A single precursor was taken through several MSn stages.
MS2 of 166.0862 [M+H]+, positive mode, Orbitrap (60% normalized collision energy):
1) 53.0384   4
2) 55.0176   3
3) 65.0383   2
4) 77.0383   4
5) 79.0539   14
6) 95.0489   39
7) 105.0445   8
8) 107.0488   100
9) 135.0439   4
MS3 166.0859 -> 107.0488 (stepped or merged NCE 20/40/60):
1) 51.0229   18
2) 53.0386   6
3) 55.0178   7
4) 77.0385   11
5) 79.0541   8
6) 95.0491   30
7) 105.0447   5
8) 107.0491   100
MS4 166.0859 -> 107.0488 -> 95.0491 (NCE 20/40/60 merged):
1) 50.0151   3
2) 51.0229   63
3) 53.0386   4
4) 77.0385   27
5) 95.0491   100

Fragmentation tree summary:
C9H12NO2+ -(C2H5NO)-> C7H7O+ -(C)-> C6H7O+
Identify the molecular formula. C9H11NO2. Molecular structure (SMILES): CNCc1ccc(C(=O)O)cc1.
